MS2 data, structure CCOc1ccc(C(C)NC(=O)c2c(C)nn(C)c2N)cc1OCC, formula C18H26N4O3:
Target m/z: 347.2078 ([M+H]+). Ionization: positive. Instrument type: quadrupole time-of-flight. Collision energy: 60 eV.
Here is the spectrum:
65.0387 / 28
79.0541 / 21
81.0695 / 26
91.0544 / 999 (C7H7+)
109.0648 / 56 (C7H9O+)
119.0495 / 470 (C8H7O+)
137.0601 / 490 (C8H9O2+)
165.0908 / 50 (C10H13O2+)
Ion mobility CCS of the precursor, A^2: 197.0
